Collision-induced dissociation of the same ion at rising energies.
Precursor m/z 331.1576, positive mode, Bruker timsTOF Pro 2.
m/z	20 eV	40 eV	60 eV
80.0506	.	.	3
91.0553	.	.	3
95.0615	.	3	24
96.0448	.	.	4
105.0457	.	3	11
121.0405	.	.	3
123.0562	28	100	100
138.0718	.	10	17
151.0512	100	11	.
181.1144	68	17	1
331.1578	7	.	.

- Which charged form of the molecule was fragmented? [M+H]+
- MolecularFormula: C17H19FN4O2
- Annotation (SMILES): Cc1ccc(=O)n(CC(=O)N2CCN(c3ccccc3F)CC2)n1
- Compound: 2-{2-[4-(2-fluorophenyl)piperazin-1-yl]-2-oxoethyl}-6-methyl-2,3-dihydropyridazin-3-one
